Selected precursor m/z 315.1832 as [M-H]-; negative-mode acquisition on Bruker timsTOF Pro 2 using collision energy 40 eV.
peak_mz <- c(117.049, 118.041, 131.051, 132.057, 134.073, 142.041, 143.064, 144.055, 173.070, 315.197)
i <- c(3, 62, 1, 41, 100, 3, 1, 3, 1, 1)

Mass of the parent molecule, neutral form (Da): 316.1899
Formula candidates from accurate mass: C10H24N10S (-0.4 ppm), C17H24N4O2 (+1.7 ppm), C16H29ClN2O2 (-4.0 ppm), C12H25ClN8 (+4.4 ppm), C12H22F2N8 (-9.7 ppm); 18 CHNOPSFCl formulas within 10 ppm
Which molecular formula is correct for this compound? C17H24N4O2
Assign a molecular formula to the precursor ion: C17H23N4O2-
Structure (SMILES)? CCC(CC)N1CC(C(=O)Nc2nccnc2C2CC2)CC1=O
